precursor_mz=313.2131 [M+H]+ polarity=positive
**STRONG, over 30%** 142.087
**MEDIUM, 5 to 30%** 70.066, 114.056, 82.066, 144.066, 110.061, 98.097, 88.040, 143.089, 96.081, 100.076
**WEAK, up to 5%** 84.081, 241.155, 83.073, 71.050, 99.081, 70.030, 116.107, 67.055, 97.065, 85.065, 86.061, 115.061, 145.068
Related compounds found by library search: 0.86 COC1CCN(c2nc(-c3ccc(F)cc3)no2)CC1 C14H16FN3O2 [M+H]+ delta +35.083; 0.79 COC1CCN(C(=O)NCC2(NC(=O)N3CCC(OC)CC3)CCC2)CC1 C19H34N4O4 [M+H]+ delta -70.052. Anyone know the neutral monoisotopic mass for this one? 312.2049. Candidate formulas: C13H29FN2O5 (-0.7 ppm), C16H28N2O4 (+2.9 ppm), C16H31ClF2O (+8.6 ppm); 17 CHNOPSFCl formulas within 10 ppm. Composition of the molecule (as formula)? C16H28N2O4. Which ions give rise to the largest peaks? 142.087 C7H12NO2+; 114.056 C5H8NO2+; 70.066 C4H8N+. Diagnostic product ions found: 100.076 = methylene-morpholinium; 84.081 = tetrahydropyridinium (piperidine type). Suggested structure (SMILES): C1CN(C(=O)N2CCOC(COCC3CC3)C2)CCC1OC. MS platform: Bruker timsTOF Pro 2. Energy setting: 40 eV.
